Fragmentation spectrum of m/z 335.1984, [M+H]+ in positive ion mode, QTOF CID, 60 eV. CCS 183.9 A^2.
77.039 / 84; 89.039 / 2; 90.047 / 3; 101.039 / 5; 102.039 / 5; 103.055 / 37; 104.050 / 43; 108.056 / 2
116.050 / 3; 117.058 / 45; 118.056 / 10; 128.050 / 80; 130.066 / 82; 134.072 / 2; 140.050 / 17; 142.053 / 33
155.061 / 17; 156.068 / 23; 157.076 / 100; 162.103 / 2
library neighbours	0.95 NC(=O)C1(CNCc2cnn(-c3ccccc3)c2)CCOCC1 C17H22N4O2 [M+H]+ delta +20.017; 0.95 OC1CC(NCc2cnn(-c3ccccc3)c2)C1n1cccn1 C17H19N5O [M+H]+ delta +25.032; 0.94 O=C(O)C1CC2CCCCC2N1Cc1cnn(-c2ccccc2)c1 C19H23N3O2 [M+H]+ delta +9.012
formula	C19H22N6
precursor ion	C19H23N6+
diagnostic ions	77.039 = phenyl
smiles	c1ccc(-n2cc(CNC3CCCN(c4cccnn4)C3)cn2)cc1
name	N-[(1-phenyl-1H-pyrazol-4-yl)methyl]-1-(pyridazin-3-yl)piperidin-3-amine
